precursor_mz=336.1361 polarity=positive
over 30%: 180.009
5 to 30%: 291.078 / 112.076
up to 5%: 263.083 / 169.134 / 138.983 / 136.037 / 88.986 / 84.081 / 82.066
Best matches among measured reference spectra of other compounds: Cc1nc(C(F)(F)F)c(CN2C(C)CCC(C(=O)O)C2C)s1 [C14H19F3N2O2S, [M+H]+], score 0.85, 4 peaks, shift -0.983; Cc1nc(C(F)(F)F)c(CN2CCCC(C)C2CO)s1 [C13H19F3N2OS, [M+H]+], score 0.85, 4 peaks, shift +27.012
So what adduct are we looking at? [M+H]+
What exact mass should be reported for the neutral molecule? 335.1279
Identify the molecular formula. C14H20F3N3OS
Major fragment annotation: 291.078 C12H14F3N2OS+; 263.083 C11H14F3N2S+; 180.009 C6H5F3NS+; 112.076 C6H10NO+
Enter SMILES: CCNC(=O)C1CCN(Cc2sc(C)nc2C(F)(F)F)CC1
Name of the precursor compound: N-ethyl-1-{[2-methyl-4-(trifluoromethyl)-1,3-thiazol-5-yl]methyl}piperidine-4-carboxamide
Instrument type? Bruker timsTOF Pro 2
Energy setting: 40 eV
Collision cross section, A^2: 171.8
